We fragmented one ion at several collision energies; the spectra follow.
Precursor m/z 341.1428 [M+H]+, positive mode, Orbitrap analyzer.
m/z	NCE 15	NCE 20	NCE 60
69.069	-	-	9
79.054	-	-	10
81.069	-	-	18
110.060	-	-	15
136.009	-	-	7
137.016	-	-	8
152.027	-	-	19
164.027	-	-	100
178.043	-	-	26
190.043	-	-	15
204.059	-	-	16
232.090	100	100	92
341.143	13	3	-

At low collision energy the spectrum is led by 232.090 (C12H14N3S+); at high energy, 164.027 (C7H6N3S+) takes over.
1. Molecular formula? C18H20N4OS
2. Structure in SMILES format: Cc1cnccc1OCC1CCN(c2nc3cnccc3s2)CC1
3. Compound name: 3-methyl-4-[(1-{[1,3]thiazolo[4,5-c]pyridin-2-yl}piperidin-4-yl)methoxy]pyridine
